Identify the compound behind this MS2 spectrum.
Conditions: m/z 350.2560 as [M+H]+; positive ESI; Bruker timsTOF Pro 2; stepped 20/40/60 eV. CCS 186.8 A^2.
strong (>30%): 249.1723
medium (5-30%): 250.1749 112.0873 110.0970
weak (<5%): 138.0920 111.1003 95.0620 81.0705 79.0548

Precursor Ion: C18H32N5O2+
Formula: C18H31N5O2
Smiles: CCN(CC)C(=O)C1(NCC(=O)Nc2c(C)n[nH]c2C)CCCCC1
